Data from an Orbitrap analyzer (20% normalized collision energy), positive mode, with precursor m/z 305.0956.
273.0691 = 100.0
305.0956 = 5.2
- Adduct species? [M+H]+
- Molecular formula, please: C15H16N2O3S
- Elemental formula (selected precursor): C15H17N2O3S+
- Peak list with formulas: 273.0691 C14H13N2O2S+
- Compound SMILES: c1cc(C(=O)Nc2sc(C)c(CC)c2C(=O)OC)ccn1
